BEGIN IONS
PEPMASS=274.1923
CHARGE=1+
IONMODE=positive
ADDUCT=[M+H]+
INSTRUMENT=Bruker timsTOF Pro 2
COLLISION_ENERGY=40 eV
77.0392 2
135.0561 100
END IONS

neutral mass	273.1841
candidate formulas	C13H24FN3O2 (-0.8 ppm), C16H23N3O (+3.3 ppm), C15H28ClNO (-3.4 ppm), C9H20FN9 (+9.0 ppm), C13H27N3OS (-9.0 ppm); 7 CHNOPSFCl formulas within 10 ppm
formula	C16H23N3O
smiles	O=C(c1cc2n(n1)CCC2)N1CCCC1C1CCCC1
